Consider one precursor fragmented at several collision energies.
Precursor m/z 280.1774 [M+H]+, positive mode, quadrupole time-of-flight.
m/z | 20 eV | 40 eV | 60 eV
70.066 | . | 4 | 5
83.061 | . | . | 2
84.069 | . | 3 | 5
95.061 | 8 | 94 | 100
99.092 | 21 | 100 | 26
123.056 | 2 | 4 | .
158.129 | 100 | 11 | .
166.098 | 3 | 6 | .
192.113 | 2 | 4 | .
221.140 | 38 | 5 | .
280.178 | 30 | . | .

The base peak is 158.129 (C7H16N3O+) when the collision energy is low and 95.061 (C5H7N2+) when it is high.
Question: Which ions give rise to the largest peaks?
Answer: 221.140 C11H17N4O+; 158.129 C7H16N3O+; 99.092 C5H11N2+; 95.061 C5H7N2+
Question: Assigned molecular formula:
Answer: C13H21N5O2
Question: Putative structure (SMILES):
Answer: C(C(=O)NC)N1CCN(C(=O)Cc2cnn(C)c2)CC1
Question: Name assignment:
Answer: N-methyl-2-{4-[2-(1-methyl-1H-pyrazol-4-yl)acetyl]piperazin-1-yl}acetamide
